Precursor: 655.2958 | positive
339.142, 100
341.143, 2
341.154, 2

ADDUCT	[2M+Na]+
NEUTRAL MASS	316.1535
FORMULA	C16H20N4O3
FRAGMENTS	339.142 C16H20N4NaO3+
INSTRUMENT	Bruker timsTOF Pro 2
COLLISION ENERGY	20 eV
CCS	243.9
